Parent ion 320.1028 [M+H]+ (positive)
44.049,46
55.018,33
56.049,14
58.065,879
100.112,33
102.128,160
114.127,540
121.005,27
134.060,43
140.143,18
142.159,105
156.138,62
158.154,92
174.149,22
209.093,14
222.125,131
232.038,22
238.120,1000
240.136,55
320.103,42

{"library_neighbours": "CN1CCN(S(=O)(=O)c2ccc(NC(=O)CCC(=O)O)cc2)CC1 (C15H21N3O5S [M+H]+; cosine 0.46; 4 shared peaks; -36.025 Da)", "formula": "C9H23NO7P2", "precursor_ion": "C9H24NO7P2+", "fragments": "238.120 C9H21NO4P+; 222.125 C9H21NO3P+; 114.127 C7H16N+; 102.128 C6H16N+; 58.065 C3H8N+", "neutral_losses": "H3O4P (phosphoric acid) to 222.125", "name": "Ibandronic Acid", "smiles": "CCCCCN(C)CCC(O)(P(=O)(O)O)P(=O)(O)O", "instrument": "Orbitrap ID-X", "collision_energy": "NCE 20/30/60 merged"}
